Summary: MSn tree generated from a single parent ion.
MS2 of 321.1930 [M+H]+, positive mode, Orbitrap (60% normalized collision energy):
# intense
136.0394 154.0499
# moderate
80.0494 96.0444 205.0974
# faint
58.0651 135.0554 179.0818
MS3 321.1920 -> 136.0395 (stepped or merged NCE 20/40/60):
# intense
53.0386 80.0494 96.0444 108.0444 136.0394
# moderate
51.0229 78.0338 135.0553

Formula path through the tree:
C16H25N4O3+ -(C9H19N3O)-> C7H6NO2+
Suggest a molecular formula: C16H24N4O3. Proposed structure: CCNC(=O)CN1CCCN(C(=O)c2cccn(C)c2=O)CC1.
